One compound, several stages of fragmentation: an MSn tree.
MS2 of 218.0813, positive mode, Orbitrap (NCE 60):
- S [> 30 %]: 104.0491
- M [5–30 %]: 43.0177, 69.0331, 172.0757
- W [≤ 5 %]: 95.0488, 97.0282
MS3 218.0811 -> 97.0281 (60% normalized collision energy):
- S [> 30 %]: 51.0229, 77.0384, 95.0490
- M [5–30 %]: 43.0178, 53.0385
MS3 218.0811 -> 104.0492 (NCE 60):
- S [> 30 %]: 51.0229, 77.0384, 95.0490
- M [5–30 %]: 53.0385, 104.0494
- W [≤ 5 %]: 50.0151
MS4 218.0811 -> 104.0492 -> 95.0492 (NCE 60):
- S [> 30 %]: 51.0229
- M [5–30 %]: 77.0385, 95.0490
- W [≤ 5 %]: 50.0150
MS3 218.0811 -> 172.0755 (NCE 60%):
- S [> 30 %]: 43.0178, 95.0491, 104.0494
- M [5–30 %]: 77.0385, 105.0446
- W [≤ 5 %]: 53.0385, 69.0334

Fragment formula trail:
C12H12NO3+ -(CH2O2)-> C11H10NO+
Q: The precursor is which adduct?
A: [M+H]+
Q: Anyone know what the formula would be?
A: C12H11NO3
Q: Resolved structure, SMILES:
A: Cc1oc(-c2ccccc2)nc1CC(=O)O
Q: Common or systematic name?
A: 2-(5-methyl-2-phenyl-1,3-oxazol-4-yl)acetic acid
